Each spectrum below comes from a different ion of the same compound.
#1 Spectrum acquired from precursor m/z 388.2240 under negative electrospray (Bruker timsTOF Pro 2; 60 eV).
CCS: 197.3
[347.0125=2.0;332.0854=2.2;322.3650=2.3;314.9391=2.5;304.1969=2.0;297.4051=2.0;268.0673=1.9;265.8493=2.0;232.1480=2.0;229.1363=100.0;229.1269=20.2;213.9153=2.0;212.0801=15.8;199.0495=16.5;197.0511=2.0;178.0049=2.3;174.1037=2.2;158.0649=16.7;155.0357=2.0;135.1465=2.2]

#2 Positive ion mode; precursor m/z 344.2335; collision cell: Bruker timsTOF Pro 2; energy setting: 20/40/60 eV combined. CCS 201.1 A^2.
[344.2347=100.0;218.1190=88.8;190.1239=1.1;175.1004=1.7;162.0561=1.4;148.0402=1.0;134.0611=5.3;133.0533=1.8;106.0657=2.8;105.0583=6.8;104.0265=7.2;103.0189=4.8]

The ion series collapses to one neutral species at 343.2258 from 388.2240 as [M+HCOO]-, 343.2262 from 344.2335 as [M+H]+.
Question: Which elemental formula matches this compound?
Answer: C20H29N3O2
Question: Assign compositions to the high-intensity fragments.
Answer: from the [M+HCOO]- precursor, 229.1363 C14H17N2O-
Question: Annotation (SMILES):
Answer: CC(C)(C)CNC(=O)c1ccc(C(=O)N2CCCC3CNCC32)cc1
